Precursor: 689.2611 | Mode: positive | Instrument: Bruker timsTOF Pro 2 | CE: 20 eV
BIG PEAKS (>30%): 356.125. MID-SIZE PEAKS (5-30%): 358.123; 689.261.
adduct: [2M+Na]+
formula: C16H20ClN5O
fragments: 356.125 C16H20ClN5NaO+
